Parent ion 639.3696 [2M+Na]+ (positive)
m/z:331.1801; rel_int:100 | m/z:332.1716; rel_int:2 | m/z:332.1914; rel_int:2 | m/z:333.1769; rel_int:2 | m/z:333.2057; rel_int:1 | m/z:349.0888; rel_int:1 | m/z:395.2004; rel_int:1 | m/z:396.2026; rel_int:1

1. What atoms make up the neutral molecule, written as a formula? C17H25FN2O2
2. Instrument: Bruker timsTOF Pro 2
3. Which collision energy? stepped 20/40/60 eV
4. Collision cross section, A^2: 243.8
